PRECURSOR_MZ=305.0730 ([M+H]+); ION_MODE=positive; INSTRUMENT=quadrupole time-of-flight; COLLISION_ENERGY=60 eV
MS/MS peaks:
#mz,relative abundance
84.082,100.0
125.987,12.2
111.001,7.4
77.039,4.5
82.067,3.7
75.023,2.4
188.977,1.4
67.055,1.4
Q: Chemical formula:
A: C12H17ClN2O3S
Q: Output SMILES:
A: COc1ccc(S(=O)(=O)NC2CCCNC2)cc1Cl
